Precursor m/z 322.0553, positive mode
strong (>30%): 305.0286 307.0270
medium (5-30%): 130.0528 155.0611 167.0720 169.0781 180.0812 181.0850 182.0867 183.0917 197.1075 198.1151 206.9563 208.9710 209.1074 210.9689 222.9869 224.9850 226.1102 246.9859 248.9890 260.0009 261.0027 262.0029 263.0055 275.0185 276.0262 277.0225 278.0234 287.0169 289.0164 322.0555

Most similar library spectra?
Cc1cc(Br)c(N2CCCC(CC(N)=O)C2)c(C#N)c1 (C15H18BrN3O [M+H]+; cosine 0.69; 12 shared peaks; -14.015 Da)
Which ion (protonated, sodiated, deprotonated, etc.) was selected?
[M+H]+
Theoretical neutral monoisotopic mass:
321.0477
Provide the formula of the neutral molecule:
C14H16BrN3O
Formula, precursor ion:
C14H17BrN3O+
Assigned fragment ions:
305.0286 C14H14BrN2O+; 276.0262 C13H13BrN2+; 261.0027 C12H10BrN2+; 198.1151 C13H14N2+; 197.1075 C13H13N2+
Any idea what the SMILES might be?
C(#N)c1cc(Br)ccc1N1CCCC(CC(N)=O)C1
Assigned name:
2-[1-(4-bromo-2-cyanophenyl)piperidin-3-yl]acetamide
Which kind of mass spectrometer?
Bruker timsTOF Pro 2
CE:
stepped 20/40/60 eV
CCS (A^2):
163.2
